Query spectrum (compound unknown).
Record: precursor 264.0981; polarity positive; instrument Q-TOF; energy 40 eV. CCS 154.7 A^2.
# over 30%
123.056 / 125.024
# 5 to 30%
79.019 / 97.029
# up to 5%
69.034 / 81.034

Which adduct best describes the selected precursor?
[M+H]+
What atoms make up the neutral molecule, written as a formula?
C12H13N3O4
Library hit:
5-{[(1,5-dimethyl-1H-pyrazol-3-yl)formamido]methyl}furan-2-carboxylic acid
Give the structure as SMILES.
c1c(C(=O)NCc2ccc(C(=O)O)o2)nn(C)c1C
